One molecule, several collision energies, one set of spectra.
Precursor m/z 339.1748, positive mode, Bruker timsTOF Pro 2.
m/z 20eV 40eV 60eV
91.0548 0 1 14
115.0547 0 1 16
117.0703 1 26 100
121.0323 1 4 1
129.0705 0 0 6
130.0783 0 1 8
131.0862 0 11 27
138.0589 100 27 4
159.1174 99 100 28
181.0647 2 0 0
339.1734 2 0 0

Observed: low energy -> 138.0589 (C4H12NO2S+) base peak; high energy -> 117.0703 (C9H9+) base peak.
Q: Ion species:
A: [M+H]+
Q: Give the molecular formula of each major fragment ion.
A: 159.1174 C12H15+, 138.0589 C4H12NO2S+, 131.0862 C10H11+, 117.0703 C9H9+, 115.0547 C9H7+, 91.0548 C7H7+
Q: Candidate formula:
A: C17H26N2O3S
Q: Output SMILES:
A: CCS(=O)(=O)CCNC(=O)NC(C)c1ccc2c(c1)CCCC2
